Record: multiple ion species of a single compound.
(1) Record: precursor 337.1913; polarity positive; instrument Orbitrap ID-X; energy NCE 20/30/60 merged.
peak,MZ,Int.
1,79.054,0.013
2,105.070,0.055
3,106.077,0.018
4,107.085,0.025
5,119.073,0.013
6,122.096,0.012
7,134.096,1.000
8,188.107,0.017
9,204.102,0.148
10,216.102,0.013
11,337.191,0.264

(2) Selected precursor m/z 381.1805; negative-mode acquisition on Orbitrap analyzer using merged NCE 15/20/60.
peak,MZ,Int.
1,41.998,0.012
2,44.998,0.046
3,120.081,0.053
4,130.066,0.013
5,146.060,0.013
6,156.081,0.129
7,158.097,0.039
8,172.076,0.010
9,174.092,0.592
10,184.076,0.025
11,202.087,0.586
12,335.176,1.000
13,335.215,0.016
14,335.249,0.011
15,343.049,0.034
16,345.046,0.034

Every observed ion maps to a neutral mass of 336.1840 from 337.1913 as [M+H]+, 336.1823 from 381.1805 as [M+HCOO]-.
{"formula": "C21H24N2O2", "fragments": "from the [M+H]+ precursor, 204.102 C12H14NO2+, 134.096 C9H12N+, 105.070 C8H9+", "smiles": "Cc1ccc(NC(=O)C2CC(=O)N(c3ccc(C)cc3C)C2)c(C)c1"}
